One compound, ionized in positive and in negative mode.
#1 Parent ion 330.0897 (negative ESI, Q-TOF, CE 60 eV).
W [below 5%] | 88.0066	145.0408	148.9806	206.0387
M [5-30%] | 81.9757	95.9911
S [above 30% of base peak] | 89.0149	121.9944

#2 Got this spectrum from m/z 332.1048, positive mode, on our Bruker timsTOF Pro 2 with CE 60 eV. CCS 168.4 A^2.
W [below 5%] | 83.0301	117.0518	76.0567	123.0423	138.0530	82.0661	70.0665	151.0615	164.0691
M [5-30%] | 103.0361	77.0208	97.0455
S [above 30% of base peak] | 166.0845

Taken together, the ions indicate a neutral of 331.0970 from 330.0897 as [M-H]-; 331.0975 from 332.1048 as [M+H]+.
Composition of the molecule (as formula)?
C14H16F3N3OS
Fragment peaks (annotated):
from the [M+H]+ precursor, 166.0845 C7H11F3N+; 123.0423 C5H6F3+; 117.0518 C6H7F2+; 103.0361 C5H5F2+; 77.0208 C3H3F2+
Putative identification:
N-(3-cyanothiophen-2-yl)-3-[3-(trifluoromethyl)piperidin-1-yl]propanamide
Propose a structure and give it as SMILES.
N#Cc1ccsc1NC(=O)CCN1CCCC(C(F)(F)F)C1
